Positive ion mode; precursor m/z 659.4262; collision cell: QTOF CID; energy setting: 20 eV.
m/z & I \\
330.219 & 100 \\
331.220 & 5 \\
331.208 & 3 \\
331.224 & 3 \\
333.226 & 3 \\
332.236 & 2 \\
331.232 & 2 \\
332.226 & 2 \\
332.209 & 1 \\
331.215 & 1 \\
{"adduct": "[2M+H]+", "formula": "C19H27N3O2", "fragments": "330.219 C19H28N3O2+"}
